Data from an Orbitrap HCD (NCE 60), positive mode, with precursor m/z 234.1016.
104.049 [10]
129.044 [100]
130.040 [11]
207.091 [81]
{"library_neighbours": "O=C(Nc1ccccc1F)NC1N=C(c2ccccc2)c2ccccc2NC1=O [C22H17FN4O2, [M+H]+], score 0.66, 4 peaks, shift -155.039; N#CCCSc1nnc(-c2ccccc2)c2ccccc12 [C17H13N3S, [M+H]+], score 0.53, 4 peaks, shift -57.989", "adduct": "[M+H-H2O]+", "candidate_formulas": "C7H17N5O3S (-1.3 ppm), C10H13F4N3 (+1.3 ppm), C8H10FN9 (+2.3 ppm), C15H13N3O (-3.9 ppm), C9H18ClN3O3 (+4.9 ppm); 6 CHNOPSFCl formulas within 5 ppm", "formula": "C15H13N3O", "fragments": "207.091 C14H11N2+, 129.044 C8H5N2+, 104.049 C7H6N+", "groups": "lactam, primary amine, benzene ring", "smiles": "NC1N=C(c2ccccc2)c2ccccc2NC1=O"}
